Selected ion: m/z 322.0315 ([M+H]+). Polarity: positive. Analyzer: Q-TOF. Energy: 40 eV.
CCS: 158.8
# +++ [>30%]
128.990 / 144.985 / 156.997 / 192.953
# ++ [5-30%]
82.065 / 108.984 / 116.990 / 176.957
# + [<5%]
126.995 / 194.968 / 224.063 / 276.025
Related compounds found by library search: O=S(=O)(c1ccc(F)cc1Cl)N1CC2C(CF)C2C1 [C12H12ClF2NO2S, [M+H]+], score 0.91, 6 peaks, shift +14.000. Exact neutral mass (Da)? 321.0238. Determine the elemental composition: C12H13ClFNO4S. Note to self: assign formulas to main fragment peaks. 192.953 C6H3ClFO2S+, 128.990 C6H3ClF+, 82.065 C5H8N+. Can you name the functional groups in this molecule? carboxylic acid; sulfonamide; benzene ring; pyrrolidine; aryl fluoride; aryl chloride. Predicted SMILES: CC1CN(S(=O)(=O)c2c(F)cccc2Cl)CC1C(=O)O.
